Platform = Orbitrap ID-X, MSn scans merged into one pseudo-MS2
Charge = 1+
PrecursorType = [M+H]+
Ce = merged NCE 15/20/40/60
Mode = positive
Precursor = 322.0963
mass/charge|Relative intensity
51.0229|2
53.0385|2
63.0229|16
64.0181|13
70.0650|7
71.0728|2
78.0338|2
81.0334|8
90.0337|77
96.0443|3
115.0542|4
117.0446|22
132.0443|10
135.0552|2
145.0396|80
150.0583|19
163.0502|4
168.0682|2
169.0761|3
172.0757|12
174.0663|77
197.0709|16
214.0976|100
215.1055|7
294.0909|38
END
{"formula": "C13H15N5O3S", "smiles": "O=S(C)(=O)C1CCN(C(=O)c2ccccc2-n2cnnn2)C1"}
